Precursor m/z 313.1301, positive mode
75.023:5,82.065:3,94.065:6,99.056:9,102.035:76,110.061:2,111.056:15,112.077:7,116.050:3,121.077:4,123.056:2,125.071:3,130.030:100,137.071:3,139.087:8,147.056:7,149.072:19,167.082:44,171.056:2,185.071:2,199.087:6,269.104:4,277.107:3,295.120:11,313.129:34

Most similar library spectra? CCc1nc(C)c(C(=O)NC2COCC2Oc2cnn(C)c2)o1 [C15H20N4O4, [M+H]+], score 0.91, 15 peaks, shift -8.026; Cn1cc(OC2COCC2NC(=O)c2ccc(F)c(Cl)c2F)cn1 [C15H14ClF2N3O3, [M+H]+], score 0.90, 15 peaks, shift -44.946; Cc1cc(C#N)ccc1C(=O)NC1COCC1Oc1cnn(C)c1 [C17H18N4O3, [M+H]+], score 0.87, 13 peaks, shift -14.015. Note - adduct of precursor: [M+H]+. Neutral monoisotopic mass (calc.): 312.1222. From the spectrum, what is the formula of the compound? C16H16N4O3. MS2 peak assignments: 295.120 C16H15N4O2+; 167.082 C8H11N2O2+; 149.072 C8H9N2O+; 139.087 C7H11N2O+; 130.030 C8H4NO+; 111.056 C5H7N2O+; 102.035 C7H4N+; 99.056 C4H7N2O+. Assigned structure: Cn1cc(OC2COCC2NC(=O)c2ccc(C#N)cc2)cn1. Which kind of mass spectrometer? Bruker timsTOF Pro 2. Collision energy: 20/40/60 eV combined. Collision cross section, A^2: 180.8.
